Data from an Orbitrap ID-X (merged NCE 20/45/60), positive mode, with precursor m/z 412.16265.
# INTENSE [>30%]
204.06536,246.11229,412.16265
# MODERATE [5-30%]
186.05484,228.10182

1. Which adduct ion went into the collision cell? [M+Na]+
2. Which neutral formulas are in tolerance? C15H33ClFN3OS2 (-0.9 ppm), C23H23N3O3 (-1.3 ppm), C17H28ClF4NO2 (-2.7 ppm), C16H28FN5OS2 (+3.9 ppm); 47 CHNOPSFCl formulas within 5 ppm
3. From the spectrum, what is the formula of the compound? C23H23N3O3
4. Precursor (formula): C23H23N3NaO3+
5. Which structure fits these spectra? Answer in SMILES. CCCn1cc(-c2nc(-c3ccccc3OCC)no2)c(=O)c2cc(C)ccc21
